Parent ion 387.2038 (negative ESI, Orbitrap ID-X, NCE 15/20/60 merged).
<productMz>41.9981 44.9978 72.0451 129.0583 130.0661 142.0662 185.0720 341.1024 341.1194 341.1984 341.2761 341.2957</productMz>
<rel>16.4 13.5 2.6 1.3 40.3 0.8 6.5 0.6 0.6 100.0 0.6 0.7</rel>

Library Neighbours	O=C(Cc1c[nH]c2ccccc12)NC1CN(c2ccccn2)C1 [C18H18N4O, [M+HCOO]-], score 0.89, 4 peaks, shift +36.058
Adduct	[M+HCOO]-
Formula	C19H26N4O2
Smiles	CC(=O)N(C)C1CCN(C(=O)NCCc2cccc3[nH]ccc23)CC1
